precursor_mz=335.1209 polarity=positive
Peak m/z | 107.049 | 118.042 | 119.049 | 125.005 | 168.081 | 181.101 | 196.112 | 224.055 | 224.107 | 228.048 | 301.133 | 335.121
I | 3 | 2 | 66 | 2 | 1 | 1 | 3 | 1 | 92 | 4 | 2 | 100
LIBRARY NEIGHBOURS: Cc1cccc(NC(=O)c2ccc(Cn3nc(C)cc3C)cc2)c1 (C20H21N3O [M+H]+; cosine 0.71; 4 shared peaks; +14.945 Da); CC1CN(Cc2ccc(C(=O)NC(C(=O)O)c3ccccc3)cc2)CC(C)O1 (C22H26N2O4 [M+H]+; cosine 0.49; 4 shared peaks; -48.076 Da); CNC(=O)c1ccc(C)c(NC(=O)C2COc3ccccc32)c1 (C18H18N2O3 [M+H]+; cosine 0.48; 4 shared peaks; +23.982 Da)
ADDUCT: [M+H]+
NEUTRAL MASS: 334.1140
CANDIDATE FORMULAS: C12H19F5N2OS (-0.6 ppm), C20H18N2OS (-1.1 ppm), C14H17F3N2O4 (-1.3 ppm), C14H23ClF4S (-2.7 ppm); 35 CHNOPSFCl formulas within 5 ppm
FORMULA: C20H18N2OS
PRECURSOR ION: C20H19N2OS+
NAME: N-(4-methylphenyl)-4-[(2-pyridinylthio)methyl]benzamide
SMILES: Cc1ccc(NC(=O)c2ccc(CSc3ccccn3)cc2)cc1
INSTRUMENT: Orbitrap ID-X
COLLISION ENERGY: 20% (normalized)
